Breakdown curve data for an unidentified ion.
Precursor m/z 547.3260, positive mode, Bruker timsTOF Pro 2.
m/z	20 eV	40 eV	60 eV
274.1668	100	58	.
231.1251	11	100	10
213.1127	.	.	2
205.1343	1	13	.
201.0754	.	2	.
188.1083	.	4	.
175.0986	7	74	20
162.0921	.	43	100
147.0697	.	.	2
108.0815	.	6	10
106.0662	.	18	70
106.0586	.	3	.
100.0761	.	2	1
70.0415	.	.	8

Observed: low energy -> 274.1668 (C14H20N5O+) base peak; high energy -> 162.0921 (C10H12NO+) base peak.
Adduct	[2M+H]+
Formula	C14H19N5O
Smiles	CC(N)C(C)C(=O)Nc1cccc(Cn2cncn2)c1
